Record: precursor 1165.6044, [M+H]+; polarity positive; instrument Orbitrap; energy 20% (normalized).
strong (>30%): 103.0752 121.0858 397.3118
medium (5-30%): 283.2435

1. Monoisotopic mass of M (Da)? 1164.5928
2. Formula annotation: C56H92O25
3. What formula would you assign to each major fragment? 397.3118 C27H41O2+; 121.0858 C5H13O3+
4. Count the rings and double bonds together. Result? 11
5. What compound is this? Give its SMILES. C12CC3C4CC=C5CC(OCCC(COC6OC(CO)C(OC7OC(CO)C(O)C(O)C7O)C(O)C6O)COC6OC(CO)C(OC7OC(CO)C(O)C(O)C7O)C(O)C6O)CCC5(C)C4CCC3(C)C1C(C)C1(CCC(C)CO1)O2
6. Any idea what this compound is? Glyco-diosgenin
